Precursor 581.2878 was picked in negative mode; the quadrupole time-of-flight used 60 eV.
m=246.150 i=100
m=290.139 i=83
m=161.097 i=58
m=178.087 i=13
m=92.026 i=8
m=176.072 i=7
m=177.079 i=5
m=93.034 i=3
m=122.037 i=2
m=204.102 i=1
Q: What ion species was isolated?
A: [2M-H]-
Q: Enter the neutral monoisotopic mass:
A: 291.1471
Q: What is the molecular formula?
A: C16H21NO4
Q: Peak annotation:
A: 290.139 C16H20NO4-, 246.150 C15H20NO2-, 161.097 C11H13O-
Q: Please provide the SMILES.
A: CCC(NC(=O)c1cccc(OC2CCCC2)c1)C(=O)O
